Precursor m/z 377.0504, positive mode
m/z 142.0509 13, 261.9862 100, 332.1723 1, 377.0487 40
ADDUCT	[M+H]+
FORMULA	C17H17BrN2O3
RDBE	10
SMILES	Cn1c(C(=O)N2CCC(C(=O)O)C2)ccc1-c1ccc(Br)cc1
INSTRUMENT	Bruker timsTOF Pro 2
COLLISION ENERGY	20 eV
CCS	183.4
